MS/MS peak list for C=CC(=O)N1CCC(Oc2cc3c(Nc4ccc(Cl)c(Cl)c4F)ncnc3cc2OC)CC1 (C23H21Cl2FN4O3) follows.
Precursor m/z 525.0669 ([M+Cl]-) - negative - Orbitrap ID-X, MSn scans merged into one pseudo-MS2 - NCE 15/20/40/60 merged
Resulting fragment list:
| m/z | rel. int. | ion |
|---|---|---|
| 259.9772 | 9 |  |
| 287.9726 | 21 |  |
| 301.9882 | 20 |  |
| 315.9671 | 24 | C14H4Cl2N3O2- |
| 316.9748 | 22 |  |
| 329.9828 | 26 | C15H6Cl2N3O2- |
| 469.0820 | 33 | C23H19Cl2N4O3- |
| 489.0881 | 100 | C23H20Cl2FN4O3- |
